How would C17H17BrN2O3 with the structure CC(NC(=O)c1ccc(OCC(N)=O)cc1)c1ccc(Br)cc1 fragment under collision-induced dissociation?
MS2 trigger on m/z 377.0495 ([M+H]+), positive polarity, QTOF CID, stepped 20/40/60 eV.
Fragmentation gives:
77.0385,0.07 (C6H5+) | 78.0463,0.12 (C6H6+) | 103.0183,0.04 (C7H3O+) | 103.0547,0.12 (C8H7+) |
104.0624,1.00 (C8H8+) | 107.0497,0.10 (C7H7O+) | 120.0444,0.04 (C7H6NO+) | 121.0289,0.21 (C7H5O2+) |
138.0552,0.08 (C7H8NO2+) | 150.0557,0.19 (C8H8NO2+) | 178.0503,0.08 (C9H8NO3+) | 182.9808,0.66 (C8H8Br+) |
195.0770,0.74 (C9H11N2O3+) | 377.0503,0.06 (C17H18BrN2O3+)
Ion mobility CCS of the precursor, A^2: 188.6
